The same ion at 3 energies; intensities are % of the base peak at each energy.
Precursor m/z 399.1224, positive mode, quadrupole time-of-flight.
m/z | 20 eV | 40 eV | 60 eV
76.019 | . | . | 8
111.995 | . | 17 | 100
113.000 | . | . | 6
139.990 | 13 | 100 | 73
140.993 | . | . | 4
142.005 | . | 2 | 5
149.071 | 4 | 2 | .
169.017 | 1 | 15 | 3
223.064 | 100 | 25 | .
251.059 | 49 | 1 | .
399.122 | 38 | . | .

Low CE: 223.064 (C11H12ClN2O+) most intense. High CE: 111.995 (C5H3ClN+) most intense.
Adduct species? [M+H]+
Fragment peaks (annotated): 223.064 C11H12ClN2O+, 169.017 C7H6ClN2O+, 139.990 C6H3ClNO+, 111.995 C5H3ClN+
Provide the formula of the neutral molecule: C20H19ClN4O3
Enter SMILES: COc1ccccc1-c1noc(C2CCN(C(=O)c3cncc(Cl)c3)CC2)n1
